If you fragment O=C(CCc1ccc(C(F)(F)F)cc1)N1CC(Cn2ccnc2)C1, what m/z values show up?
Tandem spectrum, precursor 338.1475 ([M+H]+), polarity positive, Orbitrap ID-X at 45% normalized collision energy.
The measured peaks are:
	68.0493; 0.044 [C4H6N+]
	69.0445; 0.174 [C3H5N2+]
	70.0649; 1.000 [C4H8N+]
	81.0445; 0.146 [C4H5N2+]
	107.0602; 0.146 [C6H7N2+]
	109.0758; 0.275 [C6H9N2+]
	119.0602; 0.037 [C7H7N2+]
	121.0758; 0.225 [C7H9N2+]
	133.0446; 0.027 [C9H6F+]
	138.1024; 0.145 [C7H12N3+]
	139.0864; 0.109
	153.0508; 0.370 [C9H7F2+]
	159.0413; 0.041 [C8H6F3+]
	164.0817; 0.134 [C8H10N3O+]
	173.0572; 0.266 [C9H8F3+]
	181.0458; 0.093 [C10H7F2O+]
	210.0724; 0.024 [C11H10F2NO+]
	298.1346; 0.033 [C17H17FN3O+]
	318.1409; 0.402 [C17H18F2N3O+]
	338.1466; 0.026 [C17H19F3N3O+]
